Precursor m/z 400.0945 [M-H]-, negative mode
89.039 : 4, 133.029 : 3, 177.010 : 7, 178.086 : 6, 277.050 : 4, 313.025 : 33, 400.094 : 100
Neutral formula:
C21H20ClNO5
The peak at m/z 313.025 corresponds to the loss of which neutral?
C4H9NO
RDB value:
12
What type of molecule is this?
Flavonoids / Flavones
Candidate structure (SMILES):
CN1CCC(c2c(O)cc(O)c3c(=O)cc(-c4ccccc4Cl)oc23)C1CO
Name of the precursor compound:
riviciclib
Which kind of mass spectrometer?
Orbitrap ID-X
Which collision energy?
stepped or merged NCE 20/60
